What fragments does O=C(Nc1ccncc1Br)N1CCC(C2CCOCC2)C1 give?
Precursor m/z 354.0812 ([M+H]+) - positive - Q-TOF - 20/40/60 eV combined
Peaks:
mz=354.081; y=100; id=C15H21BrN3O2+ | mz=274.156; y=3; id=C15H20N3O2+ | mz=198.951; y=87; id=C6H4BrN2O+ | mz=182.119; y=9; id=C10H16NO2+ | mz=173.956; y=8 | mz=156.139; y=37; id=C9H18NO+ | mz=152.108; y=3; id=C9H14NO+ | mz=120.032; y=5; id=C6H4N2O+ | mz=110.098; y=3; id=C7H12N+ | mz=95.087; y=4; id=C7H11+ | mz=93.070; y=5; id=C7H9+ | mz=91.055; y=3; id=C7H7+ | mz=79.055; y=3; id=C6H7+
Collision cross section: 180.7
